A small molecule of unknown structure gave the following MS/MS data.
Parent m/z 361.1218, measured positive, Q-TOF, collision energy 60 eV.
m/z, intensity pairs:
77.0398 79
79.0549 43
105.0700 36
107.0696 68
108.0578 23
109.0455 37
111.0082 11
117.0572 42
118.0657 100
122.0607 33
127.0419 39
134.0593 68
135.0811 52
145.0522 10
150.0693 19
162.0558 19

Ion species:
[M+H]+
Fragment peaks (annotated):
135.0811 C9H11O+, 134.0593 C8H8NO+, 118.0657 C8H8N+, 79.0549 C6H7+, 77.0398 C6H5+
Fragment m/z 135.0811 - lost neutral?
C9H10N2O3S
Which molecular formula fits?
C18H20N2O4S
Proposed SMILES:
COc1ccc(CCNS(=O)(=O)c2ccc3c(c2)CCC(=O)N3)cc1
What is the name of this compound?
N-[2-(4-methoxyphenyl)ethyl]-2-oxo-1,2,3,4-tetrahydroquinoline-6-sulfonamide
